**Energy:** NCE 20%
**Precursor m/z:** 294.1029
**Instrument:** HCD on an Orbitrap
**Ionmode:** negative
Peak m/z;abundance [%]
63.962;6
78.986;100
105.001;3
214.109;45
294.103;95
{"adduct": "[M-H]-", "formula": "C12H17N5O2S", "precursor_ion": "C12H16N5O2S-", "rdbe": "7", "smiles": "CCCc1cc(N2CC(S(C)(=O)=O)C2)n2ncnc2n1"}
